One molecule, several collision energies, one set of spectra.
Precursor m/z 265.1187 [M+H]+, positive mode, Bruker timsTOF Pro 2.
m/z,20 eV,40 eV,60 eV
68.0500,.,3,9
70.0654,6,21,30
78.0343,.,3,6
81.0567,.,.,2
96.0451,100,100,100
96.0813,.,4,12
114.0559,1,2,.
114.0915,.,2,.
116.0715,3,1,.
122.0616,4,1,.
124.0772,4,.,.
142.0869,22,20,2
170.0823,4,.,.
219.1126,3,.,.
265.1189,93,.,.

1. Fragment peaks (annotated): 142.0869 C7H12NO2+; 96.0813 C6H10N+; 96.0451 C5H6NO+; 70.0654 C4H8N+
2. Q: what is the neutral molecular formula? C13H16N2O4
3. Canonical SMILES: C1CCN(C(=O)C(C)Oc2cccnc2)C1C(=O)O
4. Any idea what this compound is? 1-[2-(pyridin-3-yloxy)propanoyl]pyrrolidine-2-carboxylic acid
